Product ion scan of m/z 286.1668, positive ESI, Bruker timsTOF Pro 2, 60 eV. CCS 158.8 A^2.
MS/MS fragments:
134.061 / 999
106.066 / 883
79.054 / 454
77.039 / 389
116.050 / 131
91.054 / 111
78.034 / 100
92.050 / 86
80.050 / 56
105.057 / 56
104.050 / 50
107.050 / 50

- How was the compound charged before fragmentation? [M+H]+
- Molecular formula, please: C15H19N5O
- Notes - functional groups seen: amide; tertiary amine; benzene ring; piperidine
- Give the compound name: 3-{[4-(1H-1,2,4-triazol-1-yl)piperidin-1-yl]methyl}benzamide
- Putative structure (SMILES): c1ccc(CN2CCC(n3cncn3)CC2)cc1C(N)=O
